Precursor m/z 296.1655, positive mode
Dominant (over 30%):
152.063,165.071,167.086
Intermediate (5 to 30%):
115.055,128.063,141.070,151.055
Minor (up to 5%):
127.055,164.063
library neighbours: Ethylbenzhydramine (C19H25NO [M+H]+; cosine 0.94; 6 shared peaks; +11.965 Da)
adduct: [M+H]+
candidate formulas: C14H24F3NS (+0.2 ppm), C19H21NO2 (+3.4 ppm), C11H25N3O4S (+5.6 ppm), C12H18FN7O (+8.6 ppm); 17 CHNOPSFCl formulas within 10 ppm
formula: C19H21NO2
fragments: 167.086 C13H11+, 165.071 C13H9+, 152.063 C12H8+, 151.055 C12H7+, 141.070 C11H9+, 128.063 C10H8+, 115.055 C9H7+
rdbe: 10
name: 1-({[1,1'-biphenyl]-4-yl}methyl)piperidine-3-carboxylic acid
smiles: c1cc(CN2CCCC(C(=O)O)C2)ccc1-c1ccccc1
instrument: Bruker timsTOF Pro 2
collision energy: 60 eV
ccs: 178.6
